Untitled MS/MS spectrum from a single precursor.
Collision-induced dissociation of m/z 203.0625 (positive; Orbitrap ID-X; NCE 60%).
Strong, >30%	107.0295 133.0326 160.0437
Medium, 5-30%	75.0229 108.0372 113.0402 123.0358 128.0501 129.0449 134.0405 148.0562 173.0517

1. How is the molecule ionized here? [M+H-H2O]+
2. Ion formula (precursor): C11H8FN2O+
3. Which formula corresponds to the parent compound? C11H9FN2O2
4. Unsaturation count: 8
5. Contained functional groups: carboxylic acid, benzene ring, pyrazole, aryl fluoride
6. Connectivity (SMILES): Cc1cc(C(=O)O)nn1-c1cccc(F)c1
